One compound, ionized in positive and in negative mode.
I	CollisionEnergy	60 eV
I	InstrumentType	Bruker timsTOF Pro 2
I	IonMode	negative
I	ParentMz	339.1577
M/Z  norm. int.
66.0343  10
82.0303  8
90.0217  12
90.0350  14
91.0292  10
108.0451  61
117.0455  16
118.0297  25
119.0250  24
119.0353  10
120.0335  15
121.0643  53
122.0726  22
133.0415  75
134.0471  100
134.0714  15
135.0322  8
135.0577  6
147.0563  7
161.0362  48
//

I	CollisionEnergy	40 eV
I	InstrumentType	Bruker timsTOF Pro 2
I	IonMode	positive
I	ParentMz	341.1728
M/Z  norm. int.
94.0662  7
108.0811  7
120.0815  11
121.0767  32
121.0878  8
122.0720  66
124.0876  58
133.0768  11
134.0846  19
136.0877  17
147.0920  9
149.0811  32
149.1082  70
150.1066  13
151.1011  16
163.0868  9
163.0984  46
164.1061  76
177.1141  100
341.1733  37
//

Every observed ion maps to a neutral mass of 340.1650 from 339.1577 as [M-H]-; 340.1655 from 341.1728 as [M+H]+.
From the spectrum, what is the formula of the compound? C17H20N6O2
Assign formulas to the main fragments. from the [M+H]+ precursor, 177.1141 C9H13N4+; 163.0984 C8H11N4+; 149.1082 C9H13N2+; 124.0876 C6H10N3+; 122.0720 C6H8N3+
Top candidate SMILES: Cc1oc(NC(=O)CN2CCn3c(nnc3C3CC3)C2)c(C#N)c1C
